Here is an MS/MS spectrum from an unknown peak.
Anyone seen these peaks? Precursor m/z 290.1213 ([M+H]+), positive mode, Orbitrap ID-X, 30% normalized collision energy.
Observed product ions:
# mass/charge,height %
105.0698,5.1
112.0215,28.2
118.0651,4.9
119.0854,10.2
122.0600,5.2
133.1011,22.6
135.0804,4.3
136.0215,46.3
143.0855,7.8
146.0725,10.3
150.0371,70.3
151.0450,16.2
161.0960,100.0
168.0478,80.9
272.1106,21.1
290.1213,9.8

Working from [M+H]+: M = 290.1213 - 1.0073 = 289.1140 Da.
Candidates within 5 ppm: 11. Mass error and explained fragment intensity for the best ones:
C7H21FN5O2PS +0.9 ppm, 82%
C9H19N7S2 -1.1 ppm, 42%
C16H19NO2S +1.3 ppm, 100%
C13H20FNO3S -2.7 ppm, 93%
C11H20ClN5S +4.3 ppm, 66%
Scoring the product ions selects C16H19NO2S (mass error +1.3 ppm, RDBE 8).
Here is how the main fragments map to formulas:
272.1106 C16H18NOS+, loss of water (H2O)
168.0478 C8H10NOS+, loss of C8H10O
161.0960 C11H13O+, loss of C5H7NOS
150.0371 C8H8NS+, loss of C8H12O2
136.0215 C7H6NS+, loss of C9H14O2
133.1011 C10H13+, loss of C6H7NO2S
112.0215 C5H6NS+, loss of C11H14O2
Verdict: Cc1cccc(C)c1OCC(O)CSc1ccccn1 (formula C16H19NO2S).
